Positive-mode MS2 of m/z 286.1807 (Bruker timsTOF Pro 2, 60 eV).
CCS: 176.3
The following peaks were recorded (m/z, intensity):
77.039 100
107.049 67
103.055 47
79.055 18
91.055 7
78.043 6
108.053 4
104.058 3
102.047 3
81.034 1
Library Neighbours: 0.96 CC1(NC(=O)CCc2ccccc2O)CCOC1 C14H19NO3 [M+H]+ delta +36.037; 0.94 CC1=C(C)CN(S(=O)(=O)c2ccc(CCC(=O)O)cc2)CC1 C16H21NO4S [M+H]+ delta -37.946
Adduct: [M+H]+
Neutral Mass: 285.1729
Candidate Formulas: C11H23N7S (-0.5 ppm), C18H23NO2 (+1.9 ppm), C13H23F4NO (+6.5 ppm), C15H27NO2S (-9.9 ppm); 13 CHNOPSFCl formulas within 10 ppm
Formula: C18H23NO2
Fragments: 107.049 C7H7O+; 103.055 C8H7+; 91.055 C7H7+; 79.055 C6H7+; 77.039 C6H5+
Diagnostic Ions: 91.055 = benzyl/tropylium; 77.039 = phenyl
Rdbe: 8
Groups: alcohol; secondary amine; benzene ring
Smiles: N(Cc1cccc(OC(C)C)c1)C(CO)c1ccccc1
Name: 2-phenyl-2-({[3-(propan-2-yloxy)phenyl]methyl}amino)ethan-1-ol
